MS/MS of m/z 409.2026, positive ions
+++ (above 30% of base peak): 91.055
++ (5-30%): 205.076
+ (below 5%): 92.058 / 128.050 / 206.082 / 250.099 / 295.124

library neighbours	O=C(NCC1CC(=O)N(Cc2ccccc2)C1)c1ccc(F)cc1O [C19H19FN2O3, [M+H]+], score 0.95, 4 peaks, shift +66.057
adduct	[M+H]+
neutral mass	408.1950
candidate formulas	C26H24N4O (+0.8 ppm), C19H33FO6S (-7.0 ppm), C15H29F5N4OS (-7.1 ppm), C18H31F2N2O4P (-8.9 ppm); 105 CHNOPSFCl formulas within 10 ppm
formula	C26H24N4O
fragments	205.076 C14H9N2+, 91.055 C7H7+
rdbe	17
smiles	O=C(NC1CCN(Cc2ccccc2)C1)c1cc(-c2cccnc2)nc2ccccc12
name	N-(1-benzylpyrrolidin-3-yl)-2-(pyridin-3-yl)quinoline-4-carboxamide
instrument	Bruker timsTOF Pro 2
collision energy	60 eV
ccs	208.6
